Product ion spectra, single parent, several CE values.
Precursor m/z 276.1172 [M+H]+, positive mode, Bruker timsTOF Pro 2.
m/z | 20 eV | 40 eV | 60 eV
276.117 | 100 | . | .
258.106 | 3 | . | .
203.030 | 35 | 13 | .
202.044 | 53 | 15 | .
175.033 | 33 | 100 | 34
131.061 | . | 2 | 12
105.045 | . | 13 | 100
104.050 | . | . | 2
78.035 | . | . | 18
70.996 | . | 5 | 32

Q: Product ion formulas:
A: 202.044 C10H8N3S+, 175.033 C9H7N2S+, 78.035 C5H4N+
Q: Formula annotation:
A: C14H17N3OS
Q: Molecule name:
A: N-(2-methylpropyl)-2-[2-(pyridin-2-yl)-1,3-thiazol-4-yl]acetamide
Q: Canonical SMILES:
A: CC(C)CNC(=O)Cc1csc(-c2ccccn2)n1
